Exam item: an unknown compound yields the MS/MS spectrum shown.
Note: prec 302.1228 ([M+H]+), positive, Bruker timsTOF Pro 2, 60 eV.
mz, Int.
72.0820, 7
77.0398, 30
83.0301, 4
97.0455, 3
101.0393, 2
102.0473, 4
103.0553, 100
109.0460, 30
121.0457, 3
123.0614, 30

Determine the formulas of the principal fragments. 123.0614 C8H8F+; 121.0457 C8H6F+; 109.0460 C7H6F+; 97.0455 C6H6F+; 72.0820 C4H10N+. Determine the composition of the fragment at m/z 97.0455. C6H6F+. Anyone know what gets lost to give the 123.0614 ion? C6H13NO3S. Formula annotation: C14H20FNO3S. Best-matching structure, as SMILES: O=S(C)(=O)C(C)(C)CNC(=O)CCc1cccc(F)c1. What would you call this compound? 3-(3-fluorophenyl)-N-(2-methanesulfonyl-2-methylpropyl)propanamide.
